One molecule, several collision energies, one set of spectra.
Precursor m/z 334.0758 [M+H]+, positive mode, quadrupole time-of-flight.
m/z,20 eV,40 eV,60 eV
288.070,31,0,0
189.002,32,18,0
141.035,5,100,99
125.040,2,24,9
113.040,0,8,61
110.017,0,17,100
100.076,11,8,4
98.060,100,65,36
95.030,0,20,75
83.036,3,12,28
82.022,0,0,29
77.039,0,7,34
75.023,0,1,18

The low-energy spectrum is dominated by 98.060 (C5H8NO+), the high-energy spectrum by 110.017 (C6H3FO+).
1. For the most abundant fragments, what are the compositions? 288.070 C12H15FNO4S+, 189.002 C7H6FO3S+, 125.040 C7H6FO+, 113.040 C6H6FO+, 110.017 C6H3FO+, 100.076 C5H10NO+, 98.060 C5H8NO+, 95.030 C6H4F+
2. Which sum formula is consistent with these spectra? C13H16FNO6S
3. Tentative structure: O=S(=O)(c1ccc(OC)cc1F)N1CCC(OC)(C(=O)O)C1
